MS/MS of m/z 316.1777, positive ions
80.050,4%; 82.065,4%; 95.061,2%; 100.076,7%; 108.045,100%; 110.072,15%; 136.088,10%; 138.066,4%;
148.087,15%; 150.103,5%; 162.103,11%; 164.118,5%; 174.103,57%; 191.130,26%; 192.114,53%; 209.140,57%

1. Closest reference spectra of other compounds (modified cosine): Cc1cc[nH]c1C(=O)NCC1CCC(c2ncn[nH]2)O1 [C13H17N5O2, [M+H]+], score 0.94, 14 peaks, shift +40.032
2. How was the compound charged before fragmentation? [M+H]+
3. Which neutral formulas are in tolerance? C16H21N5O2 (+2.9 ppm), C12H27ClFN3O3 (-6.6 ppm), C13H27F2NO3S (+7.8 ppm); 24 CHNOPSFCl formulas within 10 ppm
4. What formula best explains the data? C16H21N5O2
5. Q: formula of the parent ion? C16H22N5O2+
6. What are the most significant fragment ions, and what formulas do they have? 209.140 C10H17N4O+; 192.114 C10H14N3O+; 191.130 C10H15N4+; 174.103 C10H12N3+; 162.103 C9H12N3+; 148.087 C8H10N3+; 110.072 C5H8N3+; 108.045 C6H6NO+
7. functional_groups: amide
8. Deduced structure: C1CC(c2nc(C3CC3)n[nH]2)OC1CNC(=O)c1c[nH]cc1C
9. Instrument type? Bruker timsTOF Pro 2
10. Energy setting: 40 eV
11. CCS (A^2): 175.5
